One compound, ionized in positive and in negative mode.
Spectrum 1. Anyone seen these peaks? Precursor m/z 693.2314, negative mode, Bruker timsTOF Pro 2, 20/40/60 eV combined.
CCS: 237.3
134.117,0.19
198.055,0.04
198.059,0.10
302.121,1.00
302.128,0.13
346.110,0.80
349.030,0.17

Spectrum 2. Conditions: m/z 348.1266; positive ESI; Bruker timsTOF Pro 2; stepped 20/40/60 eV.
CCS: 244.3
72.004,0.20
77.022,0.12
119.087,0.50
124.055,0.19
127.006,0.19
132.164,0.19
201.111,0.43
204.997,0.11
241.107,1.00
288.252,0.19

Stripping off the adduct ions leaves 347.1193 from 693.2314 as [2M-H]-; 347.1193 from 348.1266 as [M+H]+.
Q: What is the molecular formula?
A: C18H21NO4S
Q: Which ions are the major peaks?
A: from the [2M-H]- precursor, 346.110 C18H20NO4S-; 302.121 C17H20NO2S-; 198.059 C9H12NO2S-
Q: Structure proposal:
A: Cc1cc(C)c(S(=O)(=O)NCc2ccccc2CC(=O)O)c(C)c1
Q: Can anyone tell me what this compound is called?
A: 2-{2-[(2,4,6-trimethylbenzenesulfonamido)methyl]phenyl}acetic acid
